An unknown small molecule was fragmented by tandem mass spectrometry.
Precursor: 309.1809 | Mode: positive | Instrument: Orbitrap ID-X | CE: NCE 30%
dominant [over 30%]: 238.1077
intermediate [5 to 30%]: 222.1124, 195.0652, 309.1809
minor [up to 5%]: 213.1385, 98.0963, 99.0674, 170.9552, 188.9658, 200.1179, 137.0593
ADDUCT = [M+H]+
FORMULA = C16H24N2O4
RDBE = 6
SMILES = COc1cc(C(=O)NCCN2CCCC2)cc(OC)c1OC
